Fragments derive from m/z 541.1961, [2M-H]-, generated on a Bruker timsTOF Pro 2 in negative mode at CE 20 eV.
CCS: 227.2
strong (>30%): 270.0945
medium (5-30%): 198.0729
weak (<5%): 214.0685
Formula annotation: C13H15F2NO3. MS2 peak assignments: 270.0945 C13H14F2NO3-. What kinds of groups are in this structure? carboxylic acid; amide; benzene ring; aryl fluoride. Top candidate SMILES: CCC(=O)N(CCC(=O)O)Cc1ccc(F)c(F)c1.
